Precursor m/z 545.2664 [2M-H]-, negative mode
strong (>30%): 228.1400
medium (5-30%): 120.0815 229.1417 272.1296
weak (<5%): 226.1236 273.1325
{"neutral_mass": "273.1365", "formula": "C16H19NO3", "fragments": "272.1296 C16H18NO3-; 228.1400 C15H18NO-; 120.0815 C8H10N-", "groups": "carboxylic acid, amide, benzene ring", "smiles": "c1ccc(NC(=O)CC2C=CCC2)cc1C(C)C(=O)O", "instrument": "Bruker timsTOF Pro 2", "collision_energy": "20/40/60 eV combined", "ccs": "227.9"}
